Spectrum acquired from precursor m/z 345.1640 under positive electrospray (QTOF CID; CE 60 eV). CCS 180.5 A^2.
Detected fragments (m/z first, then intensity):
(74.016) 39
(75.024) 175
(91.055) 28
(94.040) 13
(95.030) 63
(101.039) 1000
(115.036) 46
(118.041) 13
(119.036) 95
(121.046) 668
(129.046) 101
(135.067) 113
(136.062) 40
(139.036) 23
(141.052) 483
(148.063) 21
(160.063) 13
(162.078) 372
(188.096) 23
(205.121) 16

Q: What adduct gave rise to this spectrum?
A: [M+H]+
Q: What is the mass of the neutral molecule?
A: 344.1561
Q: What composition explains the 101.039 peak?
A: C8H5+
Q: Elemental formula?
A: C17H18F2N6
Q: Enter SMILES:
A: CC(c1ccc(F)cc1F)N1CCN(c2ncnc3nc[nH]c23)CC1
Q: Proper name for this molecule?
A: 6-{4-[1-(2,4-difluorophenyl)ethyl]piperazin-1-yl}-7H-purine
